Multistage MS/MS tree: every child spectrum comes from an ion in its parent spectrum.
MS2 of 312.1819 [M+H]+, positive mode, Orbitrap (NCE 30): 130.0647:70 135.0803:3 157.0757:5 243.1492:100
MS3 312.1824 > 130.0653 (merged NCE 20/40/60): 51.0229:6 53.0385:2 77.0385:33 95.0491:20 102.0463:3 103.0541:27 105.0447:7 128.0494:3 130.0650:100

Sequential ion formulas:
C17H22N5O+ -(C8H14N4O)-> C9H8N+
{"formula": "C17H21N5O", "smiles": "CC(C)C(Cn1ccnn1)NC(=O)Cn1ccc2ccccc21"}
